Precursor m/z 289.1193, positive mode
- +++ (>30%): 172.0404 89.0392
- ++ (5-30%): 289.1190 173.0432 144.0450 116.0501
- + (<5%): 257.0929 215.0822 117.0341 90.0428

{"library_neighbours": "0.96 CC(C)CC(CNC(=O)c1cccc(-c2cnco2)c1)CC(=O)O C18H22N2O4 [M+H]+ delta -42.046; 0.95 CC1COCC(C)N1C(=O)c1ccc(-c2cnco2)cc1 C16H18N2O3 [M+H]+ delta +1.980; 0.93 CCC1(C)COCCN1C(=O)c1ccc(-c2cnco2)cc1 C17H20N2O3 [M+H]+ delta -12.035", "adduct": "[M+H]+", "formula": "C15H16N2O4", "fragments": "172.0404 C10H6NO2+; 116.0501 C8H6N+; 89.0392 C7H5+", "groups": "ester; amide; methoxy; benzene ring", "smiles": "COC(=O)CC(C)NC(=O)c1ccc(-c2cnco2)cc1", "instrument": "Bruker timsTOF Pro 2", "collision_energy": "20/40/60 eV combined", "ccs": "168.6"}
